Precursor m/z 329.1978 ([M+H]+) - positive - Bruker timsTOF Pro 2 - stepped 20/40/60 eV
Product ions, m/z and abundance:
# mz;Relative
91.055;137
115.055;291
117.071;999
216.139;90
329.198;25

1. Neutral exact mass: 328.1899
2. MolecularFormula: C18H24N4O2
3. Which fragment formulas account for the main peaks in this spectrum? 216.139 C14H18NO+; 117.071 C9H9+; 115.055 C9H7+; 91.055 C7H7+
4. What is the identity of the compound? 4-ethyl-3-[(2S,4S)-4-methoxy-1-(3-phenylprop-2-en-1-yl)pyrrolidin-2-yl]-4,5-dihydro-1H-1,2,4-triazol-5-one
5. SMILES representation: CCn1c(C2CC(OC)CN2CC=Cc2ccccc2)n[nH]c1=O
